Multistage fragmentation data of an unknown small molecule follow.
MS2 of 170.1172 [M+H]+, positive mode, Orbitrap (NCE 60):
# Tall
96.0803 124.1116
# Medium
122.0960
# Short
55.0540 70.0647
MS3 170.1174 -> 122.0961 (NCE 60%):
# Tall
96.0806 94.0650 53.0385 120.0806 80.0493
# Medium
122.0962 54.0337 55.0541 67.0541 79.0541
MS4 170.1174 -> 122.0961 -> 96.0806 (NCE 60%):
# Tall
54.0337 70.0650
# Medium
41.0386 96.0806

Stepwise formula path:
C9H16NO2+ -(CH4O2)-> C8H12N+ -(C2H2)-> C6H10N+
Question: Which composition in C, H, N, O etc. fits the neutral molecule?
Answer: C9H15NO2
Question: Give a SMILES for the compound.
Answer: O=C(O)C1CCCC2CCCN21
